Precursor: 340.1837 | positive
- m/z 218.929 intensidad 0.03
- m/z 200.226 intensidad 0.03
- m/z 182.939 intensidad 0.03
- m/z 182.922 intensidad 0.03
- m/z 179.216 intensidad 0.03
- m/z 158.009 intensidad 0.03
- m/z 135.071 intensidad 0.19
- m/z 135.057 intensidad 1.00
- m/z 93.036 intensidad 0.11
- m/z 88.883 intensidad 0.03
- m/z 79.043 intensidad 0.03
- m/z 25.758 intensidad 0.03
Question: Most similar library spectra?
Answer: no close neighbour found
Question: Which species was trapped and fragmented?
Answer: [M+H]+
Question: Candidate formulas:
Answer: C17H23F2N3O2 (+1.7 ppm), C22H26ClN (+3.1 ppm), C12H23F6N3O (+5.6 ppm); 31 CHNOPSFCl formulas within 10 ppm
Question: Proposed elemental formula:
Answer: C17H23F2N3O2
Question: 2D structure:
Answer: CC(=O)Nc1cc(F)c(F)cc1NCC(=O)NC1CCC(C)CC1
Question: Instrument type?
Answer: Bruker timsTOF Pro 2
Question: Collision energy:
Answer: 40 eV
Question: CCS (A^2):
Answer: 196.3
